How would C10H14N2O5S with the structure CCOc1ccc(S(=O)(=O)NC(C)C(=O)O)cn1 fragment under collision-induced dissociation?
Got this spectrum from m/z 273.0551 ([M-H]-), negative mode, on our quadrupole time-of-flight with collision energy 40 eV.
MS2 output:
76.020:271
92.015:42
93.023:58
94.030:71
108.033:118
122.061:999
144.000:54
171.995:152
173.002:399
186.023:130
201.035:345
Ion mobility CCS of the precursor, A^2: 162.1
